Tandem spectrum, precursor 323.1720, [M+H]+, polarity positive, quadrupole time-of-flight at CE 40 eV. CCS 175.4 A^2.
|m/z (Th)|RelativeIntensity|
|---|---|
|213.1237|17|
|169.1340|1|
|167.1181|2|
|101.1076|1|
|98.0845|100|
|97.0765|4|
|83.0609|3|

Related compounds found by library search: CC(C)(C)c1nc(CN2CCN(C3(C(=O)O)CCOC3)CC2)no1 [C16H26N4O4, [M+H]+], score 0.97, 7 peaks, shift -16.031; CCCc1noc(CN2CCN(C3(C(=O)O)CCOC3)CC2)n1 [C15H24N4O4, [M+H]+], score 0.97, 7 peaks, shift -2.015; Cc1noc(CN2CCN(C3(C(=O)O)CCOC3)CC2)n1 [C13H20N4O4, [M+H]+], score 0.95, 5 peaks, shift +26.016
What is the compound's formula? C15H22N4O4
Top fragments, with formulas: 213.1237 C10H17N2O3+, 98.0845 C5H10N2+, 97.0765 C5H9N2+, 83.0609 C4H7N2+
Can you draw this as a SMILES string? O=C(O)C1(N2CCN(Cc3nc(C4CC4)no3)CC2)CCOC1
Annotated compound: 3-{4-[(3-cyclopropyl-1,2,4-oxadiazol-5-yl)methyl]piperazin-1-yl}oxolane-3-carboxylic acid
